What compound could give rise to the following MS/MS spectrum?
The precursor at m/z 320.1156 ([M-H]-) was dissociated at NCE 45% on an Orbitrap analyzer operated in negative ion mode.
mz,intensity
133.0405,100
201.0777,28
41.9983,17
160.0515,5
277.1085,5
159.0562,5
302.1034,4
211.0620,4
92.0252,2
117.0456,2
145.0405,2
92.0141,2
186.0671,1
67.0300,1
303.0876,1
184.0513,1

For [M-H]- the neutral molecule weighs 320.1156 + 1.0073 = 321.1229.
Within 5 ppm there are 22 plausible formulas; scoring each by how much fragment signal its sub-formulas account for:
C9H17ClFN9O 0.0 ppm, 91%
C17H15N5O2 +0.9 ppm, 100%
C14H16FN5O3 -2.6 ppm, 94%
C9H19N7O4S +3.0 ppm, 93%
C12H15F4N5O +5.0 ppm, 81%
The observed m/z 277.1085 matches C16H13N4O-, which is contained in C17H15N5O2 and absent from C14H16FN5O3.
C17H15N5O2 accounts for the largest share of fragment intensity and is selected (+0.9 ppm, RDBE 13).
Interpreting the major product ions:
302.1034 C17H12N5O-, loss of water (H2O)
277.1085 C16H13N4O-, loss of isocyanic acid (CHNO)
211.0620 C11H7N4O-, loss of C6H7NO
201.0777 C10H9N4O-, loss of C7H5NO
133.0405 C7H5N2O-, loss of C10H9N3O
41.9983 CNO-, loss of C16H14N4O; cyanate
Fragment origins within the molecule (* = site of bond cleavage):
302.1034 *c1cccc(Nc2nccc(Nc3ccccc3C(N)=O)n2)c1
277.1085 *c1ccccc1Nc1ccnc(Nc2cccc(O)c2)n1
211.0620 *c1nccc(Nc2ccccc2C(N)=O)n1
201.0777 *Nc1ccnc(Nc2cccc(O)c2)n1
The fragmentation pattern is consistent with NC(=O)c1ccccc1Nc1ccnc(Nc2cccc(O)c2)n1, formula C17H15N5O2.
Is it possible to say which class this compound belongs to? Benzene and substituted derivatives / Benzoic acids and derivatives
